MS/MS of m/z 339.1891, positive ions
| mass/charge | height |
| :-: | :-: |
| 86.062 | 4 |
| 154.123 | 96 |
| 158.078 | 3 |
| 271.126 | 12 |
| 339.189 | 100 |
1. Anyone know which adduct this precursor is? [M+H]+
2. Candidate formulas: C21H26N2S (+0.5 ppm), C18H24F2N2O2 (+3.7 ppm), C12H26N4O7 (+5.0 ppm), C21H23FN2O (+7.0 ppm); 33 CHNOPSFCl formulas within 10 ppm
3. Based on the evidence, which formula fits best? C18H24F2N2O2
4. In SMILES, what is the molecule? O=C(NCCc1c(F)cccc1F)C1COCCN1C1CCCC1
5. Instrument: Bruker timsTOF Pro 2
6. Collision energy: 20 eV
7. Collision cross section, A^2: 176.9
